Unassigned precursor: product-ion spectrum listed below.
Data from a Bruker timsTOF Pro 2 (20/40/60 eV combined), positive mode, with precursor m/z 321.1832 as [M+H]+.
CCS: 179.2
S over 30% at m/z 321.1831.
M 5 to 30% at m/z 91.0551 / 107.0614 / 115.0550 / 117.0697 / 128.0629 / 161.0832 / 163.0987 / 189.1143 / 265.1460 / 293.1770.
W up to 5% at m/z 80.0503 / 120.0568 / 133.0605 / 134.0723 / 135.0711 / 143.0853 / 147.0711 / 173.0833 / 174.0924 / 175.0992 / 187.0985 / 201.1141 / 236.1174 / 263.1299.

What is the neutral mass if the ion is [M+H]+? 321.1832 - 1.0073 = 320.1759 Da.
10 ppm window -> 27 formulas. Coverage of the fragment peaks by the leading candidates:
C15H21FN6O -0.5 ppm, 94%
C17H25ClN4 -2.7 ppm, 86%
C18H20N6 +3.1 ppm, 95%
C17H24N2O4 +7.2 ppm, 97%
Parsimony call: C18H20N6 (+3.1 ppm, RDBE 12) beats C17H24N2O4, which covers the fragments equally but needs more heteroatom kinds.
What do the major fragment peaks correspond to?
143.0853 C11H11+, loss of C7H10N6
128.0629 C10H8+, loss of C8H13N6
117.0697 C9H9+, loss of C9H12N6
115.0550 C9H7+, loss of C9H14N6
91.0551 C7H7+, loss of C11H14N6; benzyl/tropylium
Annotated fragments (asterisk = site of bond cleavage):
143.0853 *CCCC(C*)c1ccccc1
91.0551 *C(*)c1ccccc1
Final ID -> c1ccc(C2CCCN(c3ncnc4c3nnn4C3CC3)C2)cc1 | C18H20N6
Positional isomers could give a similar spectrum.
